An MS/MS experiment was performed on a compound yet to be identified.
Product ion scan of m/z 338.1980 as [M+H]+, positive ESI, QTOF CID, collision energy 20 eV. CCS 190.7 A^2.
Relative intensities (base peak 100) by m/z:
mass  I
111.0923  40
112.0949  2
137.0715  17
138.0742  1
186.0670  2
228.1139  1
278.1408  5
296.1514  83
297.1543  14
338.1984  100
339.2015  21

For [M+H]+ the neutral molecule weighs 338.1980 - 1.0073 = 337.1907.
Mass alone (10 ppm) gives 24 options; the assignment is C19H23N5O, error +1.4 ppm, RDBE 11.
Interpretation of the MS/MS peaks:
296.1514 C16H18N5O+, loss of propene (C3H6)
278.1408 C16H16N5+, loss of C3H8O
137.0715 C7H9N2O+, loss of C12H15N3
111.0923 C6H11N2+, loss of C13H13N3O
Fragments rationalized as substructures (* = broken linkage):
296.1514 *n1nc(-c2ccccc2)cc1NC(=O)c1c(C)nn(C)c1C
137.0715 *C(=O)c1c(C)nn(C)c1C
111.0923 *c1c(C)nn(C)c1C
The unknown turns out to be 1,3,5-trimethyl-N-[3-phenyl-1-(propan-2-yl)-1H-pyrazol-5-yl]-1H-pyrazole-4-carboxamide; its formula is C19H23N5O and its SMILES is Cc1nn(C)c(C)c1C(=O)Nc1cc(-c2ccccc2)nn1C(C)C.
